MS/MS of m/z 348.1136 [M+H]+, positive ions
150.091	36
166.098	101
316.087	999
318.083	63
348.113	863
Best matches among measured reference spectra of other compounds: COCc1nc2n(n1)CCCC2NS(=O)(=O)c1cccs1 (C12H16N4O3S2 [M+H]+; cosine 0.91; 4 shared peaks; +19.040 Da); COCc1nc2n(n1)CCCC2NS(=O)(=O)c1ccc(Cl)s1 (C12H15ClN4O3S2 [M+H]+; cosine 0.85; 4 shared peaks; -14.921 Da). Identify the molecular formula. C15H17N5O3S. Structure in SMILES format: COCc1nc2n(n1)CCCC2NS(=O)(=O)c1ccc(C#N)cc1. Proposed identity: 4-cyano-N-[2-(methoxymethyl)-5H,6H,7H,8H-[1,2,4]triazolo[1,5-a]pyridin-8-yl]benzene-1-sulfonamide. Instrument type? Bruker timsTOF Pro 2. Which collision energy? 20 eV. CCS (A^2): 183.3.
